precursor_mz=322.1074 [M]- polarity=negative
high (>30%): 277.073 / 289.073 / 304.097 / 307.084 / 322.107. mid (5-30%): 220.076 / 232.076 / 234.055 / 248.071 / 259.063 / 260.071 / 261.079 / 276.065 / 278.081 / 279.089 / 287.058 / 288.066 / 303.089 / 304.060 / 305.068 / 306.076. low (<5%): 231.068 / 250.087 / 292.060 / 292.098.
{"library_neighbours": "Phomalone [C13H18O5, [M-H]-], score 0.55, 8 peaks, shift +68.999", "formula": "C19H16NO4+", "fragments": "307.084 C18H13NO4-, 304.097 C19H14NO3-, 289.073 C18H11NO3-, 288.066 C18H10NO3-, 279.089 C17H13NO3-, 277.073 C17H11NO3-, 260.071 C17H10NO2-, 248.071 C16H10NO2-", "neutral_losses": "CH3 (a methyl radical) to 307.084; H2O (water) to 304.097", "class": "Alkaloids and derivatives > Protoberberine alkaloids and derivatives", "smiles": "COc1cc2c(cc1O)CC[n+]1cc3c4c(ccc3cc1-2)OCO4", "name": "Groenlandicine", "instrument": "Orbitrap ID-X, MSn scans merged into one pseudo-MS2", "collision_energy": "merged NCE 20/30/40/60"}
